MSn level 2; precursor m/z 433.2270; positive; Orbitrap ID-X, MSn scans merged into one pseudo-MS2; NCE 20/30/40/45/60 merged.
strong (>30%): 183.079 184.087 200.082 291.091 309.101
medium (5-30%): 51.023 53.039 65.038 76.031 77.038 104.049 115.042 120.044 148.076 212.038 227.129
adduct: [M+H]+
formula: C22H32N4O3S
precursor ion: C22H33N4O3S+
fragments: 309.101 C13H17N4O3S+, 291.091 C13H15N4O2S+, 212.038 C9H10NO3S+, 200.082 C11H10N3O+, 184.087 C11H10N3+
diagnostic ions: 77.038 = phenyl
groups: amide, sulfonamide, benzene ring, pyrazole
smiles: CCN(C1CCCCC1)S(=O)(=O)c1ccc(C(=O)Nc2cc(C)nn2C(C)C)cc1
